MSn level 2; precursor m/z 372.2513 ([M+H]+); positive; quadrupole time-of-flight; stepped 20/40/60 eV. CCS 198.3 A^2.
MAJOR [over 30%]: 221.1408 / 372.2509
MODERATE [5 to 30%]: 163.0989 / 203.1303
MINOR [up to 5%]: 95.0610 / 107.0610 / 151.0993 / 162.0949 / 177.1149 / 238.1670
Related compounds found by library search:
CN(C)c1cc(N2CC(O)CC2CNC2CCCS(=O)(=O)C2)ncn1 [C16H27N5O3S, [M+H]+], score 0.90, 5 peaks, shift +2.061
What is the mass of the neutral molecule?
371.2434
Which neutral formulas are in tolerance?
C19H29N7O (+1.8 ppm), C17H34N5O2P (-2.7 ppm), C18H34ClN5O (-3.1 ppm), C23H33NO3 (-5.4 ppm); 26 CHNOPSFCl formulas within 10 ppm
Formula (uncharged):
C19H29N7O
Which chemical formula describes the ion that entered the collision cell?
C19H30N7O+
What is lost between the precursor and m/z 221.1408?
C8H13N3
Structure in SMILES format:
CN(C)c1cc(N2CC(O)CC2CNCc2cc(C3CCC3)[nH]n2)ncn1
